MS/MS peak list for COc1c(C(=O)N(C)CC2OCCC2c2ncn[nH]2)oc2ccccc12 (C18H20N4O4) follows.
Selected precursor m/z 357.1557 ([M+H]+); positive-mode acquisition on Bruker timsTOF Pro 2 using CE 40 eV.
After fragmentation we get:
(89.039, 0.022) C7H5+
(91.055, 0.039) C7H7+
(104.026, 0.093) C5H2N3+
(110.072, 0.052) C5H8N3+
(122.072, 0.088) C6H8N3+
(124.088, 0.025) C6H10N3+
(147.045, 0.067) C9H7O2+
(150.067, 0.206) C7H8N3O+
(152.083, 0.193) C7H10N3O+
(175.040, 1.000) C10H7O3+
(181.109, 0.034) C8H13N4O+
